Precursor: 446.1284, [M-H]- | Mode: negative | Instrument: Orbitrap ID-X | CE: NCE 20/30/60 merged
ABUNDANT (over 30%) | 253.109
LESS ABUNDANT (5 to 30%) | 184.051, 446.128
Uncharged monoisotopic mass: 447.1365
Ion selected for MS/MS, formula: C23H20N5O3S-
For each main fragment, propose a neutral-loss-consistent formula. 253.109 C14H13N4O-; 184.051 C10H6N3O-
Assign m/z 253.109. C14H13N4O-
Neutral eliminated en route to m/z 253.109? C9H7NO2S
Chemical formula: C23H21N5O3S
How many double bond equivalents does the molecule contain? 16
Structural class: Piperazines
Functional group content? benzene ring, piperazine, furan, pyrimidine
Structural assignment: S=C(NCc1ccc2c(c1)OCO2)N1CCN(c2ncnc3c2oc2ccccc23)CC1
Putative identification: Amuvatinib
